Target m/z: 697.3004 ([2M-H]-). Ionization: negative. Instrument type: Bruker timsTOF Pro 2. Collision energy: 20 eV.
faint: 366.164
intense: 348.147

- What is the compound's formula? C19H19N5O2
- Exercise: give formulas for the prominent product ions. 348.147 C19H18N5O2-
